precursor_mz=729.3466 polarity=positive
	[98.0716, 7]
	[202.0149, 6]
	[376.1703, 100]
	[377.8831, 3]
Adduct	[2M+Na]+
Formula	C19H25F2NO3
Fragments	98.0716 C6H10O+
Smiles	CCOC1CC(NC(=O)CCc2cc(F)ccc2F)C12CCOCC2
Instrument	Bruker timsTOF Pro 2
Collision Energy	60 eV
